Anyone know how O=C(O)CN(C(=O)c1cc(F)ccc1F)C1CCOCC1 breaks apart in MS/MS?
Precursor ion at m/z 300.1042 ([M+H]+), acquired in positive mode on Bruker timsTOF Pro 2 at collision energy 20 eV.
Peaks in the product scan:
67.0543; 5 <C5H7+> | 83.0491; 4 <C5H7O+> | 85.0651; 34 <C5H9O+> | 114.0925; 7 <C6H12NO+> | 141.0154; 100 <C7H3F2O+>
170.0415; 73 <C8H6F2NO+> | 198.0365; 43 <C9H6F2NO2+> | 216.0471; 86 <C9H8F2NO3+>
